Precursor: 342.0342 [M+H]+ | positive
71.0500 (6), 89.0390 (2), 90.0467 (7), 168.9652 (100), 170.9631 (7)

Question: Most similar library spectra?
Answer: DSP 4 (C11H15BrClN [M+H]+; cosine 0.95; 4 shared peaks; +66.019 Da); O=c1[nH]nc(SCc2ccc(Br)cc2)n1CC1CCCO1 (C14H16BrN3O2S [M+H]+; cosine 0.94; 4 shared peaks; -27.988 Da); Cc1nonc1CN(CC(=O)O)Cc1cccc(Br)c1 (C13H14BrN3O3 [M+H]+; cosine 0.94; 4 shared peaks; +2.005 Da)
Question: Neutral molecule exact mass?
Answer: 341.0263
Question: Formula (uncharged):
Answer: C14H16BrNO4
Question: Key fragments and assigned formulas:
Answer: 168.9652 C7H6Br+; 90.0467 C7H6+; 71.0500 C4H7O+
Question: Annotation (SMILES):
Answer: O=C(O)CN(Cc1cccc(Br)c1)C(=O)C1CCCO1
Question: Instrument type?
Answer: Bruker timsTOF Pro 2
Question: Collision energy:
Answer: 40 eV
Question: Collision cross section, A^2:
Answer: 169.4
